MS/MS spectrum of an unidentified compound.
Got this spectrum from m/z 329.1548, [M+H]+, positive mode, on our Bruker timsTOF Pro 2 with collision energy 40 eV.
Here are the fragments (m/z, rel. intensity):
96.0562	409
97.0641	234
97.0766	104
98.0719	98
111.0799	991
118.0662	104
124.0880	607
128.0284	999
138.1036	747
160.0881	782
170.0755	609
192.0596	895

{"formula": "C16H20N6S", "smiles": "CCCn1c(C)nnc1CSc1nnc(-c2ccc(C)cc2)[nH]1"}
